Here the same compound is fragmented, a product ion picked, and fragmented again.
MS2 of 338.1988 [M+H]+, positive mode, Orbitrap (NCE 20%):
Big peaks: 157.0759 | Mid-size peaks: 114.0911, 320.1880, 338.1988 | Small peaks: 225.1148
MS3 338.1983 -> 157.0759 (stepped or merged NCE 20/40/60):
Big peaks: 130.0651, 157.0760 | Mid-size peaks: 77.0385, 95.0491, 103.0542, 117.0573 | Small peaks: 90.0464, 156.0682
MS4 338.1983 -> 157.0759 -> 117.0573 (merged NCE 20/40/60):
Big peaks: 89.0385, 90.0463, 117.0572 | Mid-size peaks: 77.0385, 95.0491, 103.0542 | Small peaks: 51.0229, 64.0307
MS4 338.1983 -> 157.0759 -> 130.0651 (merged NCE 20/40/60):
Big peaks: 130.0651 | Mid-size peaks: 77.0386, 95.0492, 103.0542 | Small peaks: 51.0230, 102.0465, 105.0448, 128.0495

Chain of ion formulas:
C19H24N5O+ -(C9H15N3O)-> C10H9N2+ -(C2H2N)-> C8H7N+
C19H24N5O+ -(C9H15N3O)-> C10H9N2+ -(CHN)-> C9H8N+
FORMULA	C19H23N5O
SMILES	OC1CC(Cn2cccn2)CC1NCc1ccnn1-c1ccccc1
